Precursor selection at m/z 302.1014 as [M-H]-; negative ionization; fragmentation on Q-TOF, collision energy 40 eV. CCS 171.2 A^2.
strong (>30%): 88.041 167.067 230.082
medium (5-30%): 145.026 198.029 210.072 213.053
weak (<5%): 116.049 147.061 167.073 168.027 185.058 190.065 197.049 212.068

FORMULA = C14H16F3NO3
FRAGMENTS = 213.053 C11H8F3O-, 212.068 C11H9F3N-, 167.067 C10H9F2-, 147.061 C10H8F-, 145.026 C7H4F3-, 88.041 C3H6NO2-
GROUPS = carboxylic acid, amide, benzene ring, trifluoromethyl
SMILES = CC(CC(=O)NCCC(=O)O)c1ccc(C(F)(F)F)cc1
